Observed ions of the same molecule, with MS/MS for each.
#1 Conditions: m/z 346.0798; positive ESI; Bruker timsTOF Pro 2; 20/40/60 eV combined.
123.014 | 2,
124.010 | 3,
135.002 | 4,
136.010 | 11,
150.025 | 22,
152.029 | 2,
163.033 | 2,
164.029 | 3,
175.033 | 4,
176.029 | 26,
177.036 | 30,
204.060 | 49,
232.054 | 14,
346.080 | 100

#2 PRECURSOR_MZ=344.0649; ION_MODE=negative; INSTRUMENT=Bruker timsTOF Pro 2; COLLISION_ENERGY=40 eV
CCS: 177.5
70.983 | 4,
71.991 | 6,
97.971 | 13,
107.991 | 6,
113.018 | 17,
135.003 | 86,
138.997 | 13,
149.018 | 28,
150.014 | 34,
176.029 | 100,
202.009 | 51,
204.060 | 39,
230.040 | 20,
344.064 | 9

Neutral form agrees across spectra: 345.0725 from 346.0798 as [M+H]+; 345.0722 from 344.0649 as [M-H]-.
Formula: C15H15N5OS2
Fragments: from the [M+H]+ precursor, 232.054 C11H10N3OS+; 204.060 C10H10N3S+; 176.029 C8H6N3S+; 150.025 C7H6N2S+; 136.010 C6H4N2S+
Smiles: c12ncnc(N3CCCC3C(=O)Nc3csnc3C)c1ccs2
